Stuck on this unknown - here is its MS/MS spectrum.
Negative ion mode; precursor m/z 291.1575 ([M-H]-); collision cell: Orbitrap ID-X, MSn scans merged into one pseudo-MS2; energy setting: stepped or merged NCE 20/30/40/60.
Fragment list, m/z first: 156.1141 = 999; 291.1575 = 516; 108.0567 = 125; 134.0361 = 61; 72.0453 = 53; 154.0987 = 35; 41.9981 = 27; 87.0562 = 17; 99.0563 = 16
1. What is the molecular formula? C13H20N6O2
2. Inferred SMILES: c1(C)nnccc1NC(=O)N1CCN(CC(=O)NC)CC1
